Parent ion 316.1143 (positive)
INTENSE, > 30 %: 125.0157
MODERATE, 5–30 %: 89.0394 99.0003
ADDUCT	[M+H]+
NEUTRAL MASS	315.1060
FORMULA	C15H22ClNO2S
FRAGMENTS	125.0157 C7H6Cl+, 89.0394 C7H5+
DIAGNOSTIC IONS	125.0157 = chlorobenzyl
SMILES	CCC(CNC1CCCS(=O)(=O)C1)c1ccc(Cl)cc1
NAME	3-{[2-(4-chlorophenyl)butyl]amino}-1lambda6-thiane-1,1-dione
INSTRUMENT	Bruker timsTOF Pro 2
COLLISION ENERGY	60 eV
CCS	173.8
